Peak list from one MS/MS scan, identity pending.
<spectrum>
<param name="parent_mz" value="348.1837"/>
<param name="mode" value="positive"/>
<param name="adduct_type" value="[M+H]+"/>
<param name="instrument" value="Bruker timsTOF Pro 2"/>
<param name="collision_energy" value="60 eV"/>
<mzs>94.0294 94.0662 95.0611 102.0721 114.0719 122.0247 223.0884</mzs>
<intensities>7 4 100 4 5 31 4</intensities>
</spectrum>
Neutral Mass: 347.1758
Precursor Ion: C17H23FN5O2+
Fragments: 122.0247 C6H4NO2+, 114.0719 C6H9FN+, 102.0721 C5H9FN+
Formula: C17H22FN5O2
Rdbe: 9
Smiles: CN(CC1CC(F)CN1Cc1nccn1C)C(=O)c1ccc(O)nc1
